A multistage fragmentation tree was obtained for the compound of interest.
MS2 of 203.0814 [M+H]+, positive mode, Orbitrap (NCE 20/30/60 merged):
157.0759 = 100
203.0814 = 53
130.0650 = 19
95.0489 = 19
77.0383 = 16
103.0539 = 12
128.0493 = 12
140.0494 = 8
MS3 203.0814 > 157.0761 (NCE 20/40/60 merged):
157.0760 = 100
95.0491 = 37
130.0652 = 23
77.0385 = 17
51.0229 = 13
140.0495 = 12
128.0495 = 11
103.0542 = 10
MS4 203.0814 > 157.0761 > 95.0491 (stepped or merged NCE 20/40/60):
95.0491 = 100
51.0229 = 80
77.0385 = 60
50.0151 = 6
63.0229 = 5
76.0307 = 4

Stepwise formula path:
C11H11N2O2+ -(CH2O2)-> C10H9N2+
Anyone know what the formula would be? C11H10N2O2. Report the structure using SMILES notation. O=C(O)Cn1ccc(-c2ccccc2)n1.
